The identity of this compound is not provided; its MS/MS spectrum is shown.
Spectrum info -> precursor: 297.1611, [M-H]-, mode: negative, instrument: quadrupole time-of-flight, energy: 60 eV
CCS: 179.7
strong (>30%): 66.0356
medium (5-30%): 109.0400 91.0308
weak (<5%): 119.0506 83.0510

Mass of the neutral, [M-H]- basis: 297.1611 + 1.0073 = 298.1684 Da
Taking C18H22N2O2 from the 25 candidates at 10 ppm (+0.8 ppm error, RDBE 9).
Fragment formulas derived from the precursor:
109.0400 C5H5N2O-, loss of C13H16O
91.0308 C5H3N2-, loss of C13H18O2
83.0510 C5H7O-, loss of C13H14N2O
66.0356 C4H4N-, loss of C14H17NO2
Interpreted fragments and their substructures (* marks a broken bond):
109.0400 *NC(=O)c1ccc[nH]1
83.0510 *C1CCCOC1*
66.0356 *c1ccc[nH]1
Note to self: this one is Cc1ccc(C2OCCCC2CNC(=O)c2ccc[nH]2)cc1, C18H22N2O2.
